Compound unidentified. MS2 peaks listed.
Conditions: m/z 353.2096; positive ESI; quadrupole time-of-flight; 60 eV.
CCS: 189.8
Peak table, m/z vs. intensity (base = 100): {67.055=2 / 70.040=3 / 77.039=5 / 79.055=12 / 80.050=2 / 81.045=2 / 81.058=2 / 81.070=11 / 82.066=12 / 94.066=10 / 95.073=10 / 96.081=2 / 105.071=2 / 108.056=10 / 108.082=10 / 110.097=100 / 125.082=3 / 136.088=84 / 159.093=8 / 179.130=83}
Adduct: [M+H]+
Neutral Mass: 352.2012
Precursor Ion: C19H25N6O+
Fragments: 179.130 C9H15N4+; 136.088 C7H10N3+; 110.097 C7H12N+; 108.082 C7H10N+; 108.056 C5H6N3+; 82.066 C5H8N+; 81.070 C6H9+; 79.055 C6H7+
Diagnostic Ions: 77.039 = phenyl
Formula: C19H24N6O
Rdbe: 11
Groups: tertiary amine; benzene ring; piperidine
Smiles: n1c(-c2ccc(CC)cc2)noc1CN1CCCC(Cn2cncn2)C1
